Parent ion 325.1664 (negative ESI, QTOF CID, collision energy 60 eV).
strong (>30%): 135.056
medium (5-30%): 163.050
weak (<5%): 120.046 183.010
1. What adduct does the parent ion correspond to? [M-H]-
2. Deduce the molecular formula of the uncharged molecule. C18H22N4O2
3. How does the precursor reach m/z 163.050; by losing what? C10H14N2
4. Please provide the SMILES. Cc1nc(C)c(CC(=O)N2CCN(c3ccccc3)CC2)c(=O)[nH]1
